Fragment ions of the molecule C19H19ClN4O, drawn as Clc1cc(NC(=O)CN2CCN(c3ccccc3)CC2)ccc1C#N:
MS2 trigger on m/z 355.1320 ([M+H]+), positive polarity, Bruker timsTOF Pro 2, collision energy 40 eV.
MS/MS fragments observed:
70.065 -> I=46
77.039 -> I=4
104.050 -> I=24
118.065 -> I=5
120.081 -> I=28
132.081 -> I=100
160.100 -> I=40
175.124 -> I=67
Ion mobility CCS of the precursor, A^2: 190.4
